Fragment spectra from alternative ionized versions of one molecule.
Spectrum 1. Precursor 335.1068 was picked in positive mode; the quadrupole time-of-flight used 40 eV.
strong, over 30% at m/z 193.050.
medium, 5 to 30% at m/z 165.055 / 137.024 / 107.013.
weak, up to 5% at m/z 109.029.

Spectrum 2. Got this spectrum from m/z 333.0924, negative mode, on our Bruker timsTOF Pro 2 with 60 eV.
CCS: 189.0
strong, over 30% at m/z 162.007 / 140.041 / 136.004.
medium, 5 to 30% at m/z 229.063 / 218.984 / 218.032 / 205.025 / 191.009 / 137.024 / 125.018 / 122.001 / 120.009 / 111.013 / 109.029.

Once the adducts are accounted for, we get 334.0995 from 335.1068 as [M+H]+, 334.0997 from 333.0924 as [M-H]-.
Q: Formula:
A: C16H18N2O4S
Q: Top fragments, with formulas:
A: from the [M-H]- precursor, 140.041 C6H8N2S-, 137.024 C7H5O3-, 125.018 C5H5N2S-, 109.029 C6H5O2-
Q: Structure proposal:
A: COc1cc(C(=O)Nc2nc(C(C)C)cs2)cc2c1OCCO2
